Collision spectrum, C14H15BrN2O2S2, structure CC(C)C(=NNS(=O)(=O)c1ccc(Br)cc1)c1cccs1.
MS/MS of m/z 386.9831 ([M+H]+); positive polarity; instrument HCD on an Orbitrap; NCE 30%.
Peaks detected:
110.0057[0.914][C5H4NS+] 125.0167[0.495][C5H5N2S+] 125.0292[0.901] 137.0419[0.540][C8H9S+] 150.0370[0.503][C8H8NS+] 153.0605[0.522][C8H11NS+] 167.0637[0.634][C8H11N2S+] 168.0715[1.000][C8H12N2S+]
